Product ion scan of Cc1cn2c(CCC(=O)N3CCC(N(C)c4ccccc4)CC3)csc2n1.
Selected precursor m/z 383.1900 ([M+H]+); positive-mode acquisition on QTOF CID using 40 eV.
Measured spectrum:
[84.0809]=13, [93.0574]=3, [108.0812]=11, [151.0330]=22, [162.0919]=2, [164.1074]=2, [165.0490]=22, [179.0648]=4, [193.0437]=100, [195.0413]=8, [207.0588]=23, [222.0700]=5, [234.0698]=5, [276.1170]=56, [278.1129]=5, [383.1913]=25
CCS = 182.6
